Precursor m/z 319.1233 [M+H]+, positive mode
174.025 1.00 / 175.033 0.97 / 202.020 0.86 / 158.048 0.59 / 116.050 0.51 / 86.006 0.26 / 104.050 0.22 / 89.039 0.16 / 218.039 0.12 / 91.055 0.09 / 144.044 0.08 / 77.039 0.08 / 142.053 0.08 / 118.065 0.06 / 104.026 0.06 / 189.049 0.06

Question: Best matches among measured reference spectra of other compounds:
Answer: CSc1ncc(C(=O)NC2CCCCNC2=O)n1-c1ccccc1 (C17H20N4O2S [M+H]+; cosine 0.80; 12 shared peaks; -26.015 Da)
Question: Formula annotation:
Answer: C15H18N4O2S
Question: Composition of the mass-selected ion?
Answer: C15H19N4O2S+
Question: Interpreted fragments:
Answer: 218.039 C10H8N3OS+; 202.020 C10H6N2OS+; 175.033 C9H7N2S+; 174.025 C9H6N2S+; 77.039 C6H5+
Question: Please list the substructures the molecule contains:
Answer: amide; thioether; benzene ring; imidazole
Question: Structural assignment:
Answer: CSc1ncc(C(=O)NCCNC(C)=O)n1-c1ccccc1
Question: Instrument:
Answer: Bruker timsTOF Pro 2
Question: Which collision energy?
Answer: 60 eV
Question: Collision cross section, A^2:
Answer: 173.5
